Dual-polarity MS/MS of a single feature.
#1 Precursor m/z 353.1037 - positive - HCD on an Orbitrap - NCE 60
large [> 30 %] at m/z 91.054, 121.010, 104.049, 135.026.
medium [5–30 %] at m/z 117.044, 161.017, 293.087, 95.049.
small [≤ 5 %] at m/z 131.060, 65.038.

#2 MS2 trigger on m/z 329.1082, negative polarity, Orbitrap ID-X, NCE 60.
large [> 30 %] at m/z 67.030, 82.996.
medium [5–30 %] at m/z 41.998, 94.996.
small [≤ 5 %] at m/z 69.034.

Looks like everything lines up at 330.1145 from 353.1037 as [M+Na]+; 330.1155 from 329.1082 as [M-H]- neutral.
Formula	C16H18N4O2S
Fragments	from the [M-H]- precursor, 94.996 C5H3S-, 82.996 C4H3S-, 67.030 C3H3N2-, 41.998 CNO-
Smiles	O=C(Cc1c(C)noc1C)NCC(c1cccs1)n1cccn1
